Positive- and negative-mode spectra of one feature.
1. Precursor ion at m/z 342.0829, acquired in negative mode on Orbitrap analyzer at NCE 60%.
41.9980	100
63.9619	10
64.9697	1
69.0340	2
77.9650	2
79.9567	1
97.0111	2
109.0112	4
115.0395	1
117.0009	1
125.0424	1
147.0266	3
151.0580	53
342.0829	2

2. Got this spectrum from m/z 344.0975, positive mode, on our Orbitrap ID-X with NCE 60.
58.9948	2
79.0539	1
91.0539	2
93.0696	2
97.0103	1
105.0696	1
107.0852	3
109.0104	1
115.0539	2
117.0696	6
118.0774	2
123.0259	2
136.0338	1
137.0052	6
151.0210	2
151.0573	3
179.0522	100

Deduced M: 343.0902 from 342.0829 as [M-H]-, 343.0902 from 344.0975 as [M+H]+.
Suggest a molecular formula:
C15H21NO4S2
Label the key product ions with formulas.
from the [M+H]+ precursor, 179.0522 C10H11OS+; 151.0573 C9H11S+; 137.0052 C7H5OS+
Structure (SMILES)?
CC1CCc2sc(C(=O)NS(=O)(=O)CC3CCCO3)cc2C1
